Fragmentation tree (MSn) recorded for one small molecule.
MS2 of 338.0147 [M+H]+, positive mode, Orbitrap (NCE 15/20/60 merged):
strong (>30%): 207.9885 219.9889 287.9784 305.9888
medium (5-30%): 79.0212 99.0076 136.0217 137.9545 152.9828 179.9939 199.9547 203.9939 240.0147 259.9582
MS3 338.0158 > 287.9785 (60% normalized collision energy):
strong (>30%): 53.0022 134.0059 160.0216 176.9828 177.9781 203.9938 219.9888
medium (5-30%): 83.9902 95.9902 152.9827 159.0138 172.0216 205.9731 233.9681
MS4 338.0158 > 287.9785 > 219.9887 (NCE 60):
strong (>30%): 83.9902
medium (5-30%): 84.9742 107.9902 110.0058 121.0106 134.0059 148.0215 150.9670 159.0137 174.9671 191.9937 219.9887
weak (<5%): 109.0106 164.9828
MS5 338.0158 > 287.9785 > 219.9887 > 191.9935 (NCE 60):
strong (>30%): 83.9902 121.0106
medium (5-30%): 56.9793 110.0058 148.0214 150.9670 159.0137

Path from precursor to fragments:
C14H12NO5S2+ -(CH6O2)-> C13H6NO3S2+ -(C3O2)-> C10H6NOS2+ -(CO)-> C9H6NS2+
formula: C14H11NO5S2
smiles: O(C)C(=O)c1sc(-c2cccs2)cc1NC(=O)C=CC(=O)O
